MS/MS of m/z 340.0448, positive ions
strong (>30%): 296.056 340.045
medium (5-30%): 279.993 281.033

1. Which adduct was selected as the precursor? [M+H-H2O]+
2. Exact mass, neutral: 357.0485
3. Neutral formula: C17H11NO8
4. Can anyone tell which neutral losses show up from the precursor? CO2 (carbon dioxide) to 296.056
5. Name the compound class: Phenanthrenes and derivatives
6. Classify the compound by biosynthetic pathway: Alkaloids > Tyrosine alkaloids
7. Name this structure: Aristolochic acid d
8. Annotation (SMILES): COc1cc(O)cc2c1cc([N+](=O)[O-])c1c(C(=O)O)cc3c(c12)OCO3
9. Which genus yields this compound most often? Aristolochia
10. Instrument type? Orbitrap ID-X
11. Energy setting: NCE 20
